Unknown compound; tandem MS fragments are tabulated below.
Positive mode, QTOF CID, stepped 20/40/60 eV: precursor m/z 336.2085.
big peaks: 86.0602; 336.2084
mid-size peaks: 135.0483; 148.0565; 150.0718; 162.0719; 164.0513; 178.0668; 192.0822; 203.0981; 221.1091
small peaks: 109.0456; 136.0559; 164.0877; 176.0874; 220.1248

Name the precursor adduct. [M+H]+. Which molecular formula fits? C18H26FN3O2. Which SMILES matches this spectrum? CN1CCN(c2ccc(F)cc2C(=O)NC2CCC(O)CC2)CC1. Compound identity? 5-fluoro-N-(4-hydroxycyclohexyl)-2-(4-methylpiperazin-1-yl)benzamide.
